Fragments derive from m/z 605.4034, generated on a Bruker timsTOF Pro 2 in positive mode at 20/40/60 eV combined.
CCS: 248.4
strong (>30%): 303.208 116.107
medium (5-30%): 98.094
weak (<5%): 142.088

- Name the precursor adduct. [2M+H]+
- what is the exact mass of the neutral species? 302.1994
- Which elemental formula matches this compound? C18H26N2O2
- Note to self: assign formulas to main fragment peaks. 303.208 C18H27N2O2+; 116.107 C6H14NO+
- Top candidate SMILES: O=C(NC1CCC(c2ccccc2)C1)N1CCCC(CO)C1
